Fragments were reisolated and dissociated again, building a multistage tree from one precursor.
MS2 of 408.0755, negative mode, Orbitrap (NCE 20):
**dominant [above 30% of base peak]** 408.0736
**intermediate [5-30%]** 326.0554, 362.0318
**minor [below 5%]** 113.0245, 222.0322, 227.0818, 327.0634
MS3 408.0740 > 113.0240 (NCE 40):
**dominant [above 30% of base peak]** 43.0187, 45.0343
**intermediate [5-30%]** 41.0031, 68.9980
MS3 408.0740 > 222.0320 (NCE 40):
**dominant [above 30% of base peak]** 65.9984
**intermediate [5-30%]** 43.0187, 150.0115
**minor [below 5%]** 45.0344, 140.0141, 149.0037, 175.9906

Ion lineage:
C21H15ClN3O4- -(C10H6N2O2)-> C11H9ClNO2-
Adduct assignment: [M-H]-
Provide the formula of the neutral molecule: C21H16ClN3O4
Structure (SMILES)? c1(Cl)ccccc1Nc1oc(C=C2C=Nc3ncccc32)c(O)c1C(=O)OCC
So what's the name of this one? Cdc7-IN-1
